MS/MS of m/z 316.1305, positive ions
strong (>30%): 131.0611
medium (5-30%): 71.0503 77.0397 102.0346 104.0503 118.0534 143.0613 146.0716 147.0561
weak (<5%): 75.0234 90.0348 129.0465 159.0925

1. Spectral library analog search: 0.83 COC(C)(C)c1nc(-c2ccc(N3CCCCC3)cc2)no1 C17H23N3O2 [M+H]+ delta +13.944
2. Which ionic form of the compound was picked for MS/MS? [M+H]+
3. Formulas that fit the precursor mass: C9H23ClN5O3P (+1.6 ppm), C16H17N3O4 (+4.2 ppm), C14H19F2N3OS (+4.9 ppm), C11H18ClN7O2 (+6.9 ppm); 43 CHNOPSFCl formulas within 10 ppm
4. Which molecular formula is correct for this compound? C16H17N3O4
5. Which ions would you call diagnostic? 77.0397 = phenyl
6. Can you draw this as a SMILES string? O=C1OCCCN1c1ccc(-c2noc(C3CCCO3)n2)cc1
7. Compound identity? 3-(4-{5-[(2S)-oxolan-2-yl]-1,2,4-oxadiazol-3-yl}phenyl)-1,3-oxazinan-2-one
8. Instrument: Bruker timsTOF Pro 2
9. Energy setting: 60 eV
10. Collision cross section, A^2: 181.9
